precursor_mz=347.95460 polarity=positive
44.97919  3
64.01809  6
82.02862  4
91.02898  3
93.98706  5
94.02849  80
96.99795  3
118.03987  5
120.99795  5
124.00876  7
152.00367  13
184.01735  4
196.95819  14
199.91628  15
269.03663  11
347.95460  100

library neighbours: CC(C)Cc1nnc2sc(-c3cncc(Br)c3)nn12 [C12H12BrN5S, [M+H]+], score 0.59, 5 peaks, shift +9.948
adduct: [M+H]+
formula: C12H6BrN5OS
precursor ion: C12H7BrN5OS+
fragments: 269.03663 C12H7N5OS+
smiles: c1(-c2nn3c(-c4ccco4)nnc3s2)cncc(Br)c1
instrument: Orbitrap ID-X, MSn scans merged into one pseudo-MS2
collision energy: NCE 20/30/40/60 merged
